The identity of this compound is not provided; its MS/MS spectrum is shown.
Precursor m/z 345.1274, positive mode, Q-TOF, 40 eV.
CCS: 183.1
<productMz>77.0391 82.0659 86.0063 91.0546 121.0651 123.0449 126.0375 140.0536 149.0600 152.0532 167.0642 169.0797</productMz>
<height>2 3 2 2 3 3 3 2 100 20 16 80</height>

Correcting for [M+H]+, the parent compound comes out at 345.1274 - 1.0073 = 344.1201 Da.
Against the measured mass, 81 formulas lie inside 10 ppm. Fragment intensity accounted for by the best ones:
C15H21FN2O4S -1.4 ppm, 97%
C18H20N2O3S +1.9 ppm, 97%
C10H16N8O6 +2.5 ppm, 94%
C12H21N6O2PS +4.9 ppm, 99%
Parsimony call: C18H20N2O3S (+1.9 ppm, RDBE 10) beats C12H21N6O2PS, which covers the fragments equally but needs more heteroatom kinds.
Reading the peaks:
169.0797 C8H13N2S+, loss of C10H8O3
167.0642 C8H11N2S+, loss of C10H10O3
152.0532 C8H10NS+, loss of C10H11NO3
149.0600 C9H9O2+, loss of C9H12N2OS
126.0375 C6H8NS+, loss of C12H13NO3
123.0449 C7H7O2+, loss of C11H14N2OS
82.0659 C5H8N+, loss of C13H13NO3S
For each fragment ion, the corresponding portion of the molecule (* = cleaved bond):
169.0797 *N1CCC(c2nccs2)CC1
167.0642 *N1CCC(c2nccs2)CC1
152.0532 *CCC(CC*)c1nccs1
149.0600 *Cc1ccc2c(c1)OCCO2
Our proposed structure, c1(CC(=O)N2CCC(c3nccs3)CC2)ccc2c(c1)OCCO2, matches the formula C18H20N2O3S.
